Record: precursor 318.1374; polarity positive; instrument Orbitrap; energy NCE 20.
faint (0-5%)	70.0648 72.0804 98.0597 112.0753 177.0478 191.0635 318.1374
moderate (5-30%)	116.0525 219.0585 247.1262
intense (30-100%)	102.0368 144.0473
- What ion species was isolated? [M+H]+
- What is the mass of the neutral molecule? 317.1310
- Precursor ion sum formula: C15H20N5OS+
- What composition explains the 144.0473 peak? C6H10NOS+
- Fragment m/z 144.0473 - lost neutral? C9H10N4
- Which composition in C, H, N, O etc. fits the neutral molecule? C15H19N5OS
- How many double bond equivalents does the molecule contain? 9
- What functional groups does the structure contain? amide, thioether, benzene ring, pyrrolidine
- Candidate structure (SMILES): Cc1ccc(-n2nnnc2SCC(=O)N2CCCC2)cc1C
